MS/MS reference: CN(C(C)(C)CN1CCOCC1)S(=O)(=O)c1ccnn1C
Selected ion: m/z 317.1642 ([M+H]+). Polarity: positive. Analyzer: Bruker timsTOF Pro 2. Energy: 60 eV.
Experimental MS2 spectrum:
82.066,42
86.061,67
96.081,18
98.097,15
112.076,100
126.092,20
127.099,51
142.123,73
